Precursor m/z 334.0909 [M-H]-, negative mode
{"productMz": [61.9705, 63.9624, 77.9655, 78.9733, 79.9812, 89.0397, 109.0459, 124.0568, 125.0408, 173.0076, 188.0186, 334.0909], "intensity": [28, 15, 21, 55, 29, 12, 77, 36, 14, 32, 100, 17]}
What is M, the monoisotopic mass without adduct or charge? 335.0991
MolecularFormula: C17H18FNO3S
What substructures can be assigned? alcohol; sulfonamide; benzene ring; aryl fluoride
Any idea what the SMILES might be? Cc1cc(F)ccc1S(=O)(=O)NCC1(O)Cc2ccccc2C1
Instrument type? Orbitrap ID-X, MSn scans merged into one pseudo-MS2
Energy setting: stepped or merged NCE 20/40/45/60
